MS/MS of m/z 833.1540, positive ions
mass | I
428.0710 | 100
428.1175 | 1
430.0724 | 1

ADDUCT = [2M+Na]+
FORMULA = C18H19N3O4S2
FRAGMENTS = 428.0710 C18H19N3NaO4S2+
INSTRUMENT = Bruker timsTOF Pro 2
COLLISION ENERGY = 20 eV
CCS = 288.8
